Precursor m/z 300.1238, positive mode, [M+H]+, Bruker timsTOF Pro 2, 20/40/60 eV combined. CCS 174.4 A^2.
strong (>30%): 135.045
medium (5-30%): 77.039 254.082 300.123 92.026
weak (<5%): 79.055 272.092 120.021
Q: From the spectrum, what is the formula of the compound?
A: C17H17NO4
Q: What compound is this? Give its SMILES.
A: CCOC(=O)c1cccc(NC(=O)c2ccccc2OC)c1
